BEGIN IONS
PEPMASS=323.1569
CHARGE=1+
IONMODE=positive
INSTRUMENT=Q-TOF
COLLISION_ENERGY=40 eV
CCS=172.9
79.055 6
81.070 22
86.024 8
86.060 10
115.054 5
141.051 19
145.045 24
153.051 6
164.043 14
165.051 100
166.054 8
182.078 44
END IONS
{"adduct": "[M+H]+", "neutral_mass": "322.1493", "candidate_formulas": "C17H20F2N2O2 (+1.1 ppm), C19H27ClS (-8.0 ppm), C13H16F2N8 (+9.4 ppm); 38 CHNOPSFCl formulas within 10 ppm", "formula": "C17H20F2N2O2", "fragments": "182.078 C10H10F2N+, 165.051 C10H7F2+, 145.045 C10H6F+, 141.051 C8H7F2+, 81.070 C6H9+", "smiles": "O=C(NC1CC=CCC1)N1CC(O)CC1c1ccc(F)c(F)c1"}
